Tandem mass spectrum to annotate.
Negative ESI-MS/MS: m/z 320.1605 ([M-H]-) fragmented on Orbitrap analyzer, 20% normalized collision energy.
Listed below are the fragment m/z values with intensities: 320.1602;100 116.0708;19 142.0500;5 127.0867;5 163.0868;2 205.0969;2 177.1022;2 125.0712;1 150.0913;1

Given [M-H]-, one obtains M = 320.1605 + 1.0073 = 321.1678 Da.
5 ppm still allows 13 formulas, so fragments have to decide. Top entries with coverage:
C10H24N7O3P -0.1 ppm, 100%
C9H20FN9O3 +1.4 ppm, 100%
C16H23N3O4 -3.4 ppm, 100%
C14H22F3N3O2 +4.2 ppm, 81%
C12H19N9O2 +5.0 ppm, 86%
Rather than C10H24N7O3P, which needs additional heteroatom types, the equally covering C16H23N3O4 is selected (-3.4 ppm, RDBE 7).
Peak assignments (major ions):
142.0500 C6H8NO3-, loss of C10H14N2O
116.0708 C5H10NO2-, loss of C11H12N2O2
These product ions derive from O=C(Cn1nc2c(cc1=O)CCCCC2)NC(C(=O)O)C(C)C, molecular formula C16H23N3O4.
Mirror-image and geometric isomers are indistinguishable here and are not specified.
